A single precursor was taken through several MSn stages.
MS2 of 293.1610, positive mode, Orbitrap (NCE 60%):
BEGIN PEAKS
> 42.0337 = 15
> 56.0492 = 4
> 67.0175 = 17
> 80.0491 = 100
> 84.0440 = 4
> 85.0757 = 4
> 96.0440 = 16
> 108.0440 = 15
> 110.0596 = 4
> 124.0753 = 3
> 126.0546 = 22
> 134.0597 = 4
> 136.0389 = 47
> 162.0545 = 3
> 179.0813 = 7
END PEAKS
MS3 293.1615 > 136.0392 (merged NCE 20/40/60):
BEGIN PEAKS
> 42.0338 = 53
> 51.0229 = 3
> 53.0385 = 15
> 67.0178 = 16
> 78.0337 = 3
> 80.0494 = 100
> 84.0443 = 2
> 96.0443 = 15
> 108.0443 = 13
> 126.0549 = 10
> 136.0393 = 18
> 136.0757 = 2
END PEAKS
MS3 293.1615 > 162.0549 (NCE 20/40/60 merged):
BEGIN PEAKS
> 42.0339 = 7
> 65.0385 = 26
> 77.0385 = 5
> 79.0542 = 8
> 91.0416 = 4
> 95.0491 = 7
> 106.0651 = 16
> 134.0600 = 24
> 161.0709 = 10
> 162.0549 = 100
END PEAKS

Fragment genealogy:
C14H21N4O3+ -(C7H15N3O)-> C7H6NO2+
C14H21N4O3+ -(C5H13N3O)-> C9H8NO2+
Fragmented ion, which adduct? [M+H]+
What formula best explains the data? C14H20N4O3
Compound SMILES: CCNC(=O)N1CCN(C(=O)c2ccn(C)c(=O)c2)CC1
Chemical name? N-ethyl-4-(1-methyl-2-oxo-1,2-dihydropyridine-4-carbonyl)piperazine-1-carboxamide
